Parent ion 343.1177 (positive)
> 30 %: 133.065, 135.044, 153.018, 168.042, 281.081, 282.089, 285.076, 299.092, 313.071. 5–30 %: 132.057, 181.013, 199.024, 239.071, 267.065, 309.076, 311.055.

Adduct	[M+H]+
Formula	C19H18O6
Fragments	313.071 C17H13O6+; 309.076 C18H13O5+; 299.092 C17H15O5+; 285.076 C16H13O5+; 282.089 C17H14O4+; 281.081 C17H13O4+; 267.065 C16H11O4+; 153.018 C7H5O4+
Diagnostic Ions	153.018 = flavonoid A-ring RDA ion (1,3A+)
Name	Scutellarein tetramethyl ether
Smiles	COc1ccc(-c2cc(=O)c3c(OC)c(OC)c(OC)cc3o2)cc1
Reported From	Orthosiphon grandiflorus, Orthosiphon aristatus, among others
Instrument	Orbitrap ID-X
Collision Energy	NCE 60
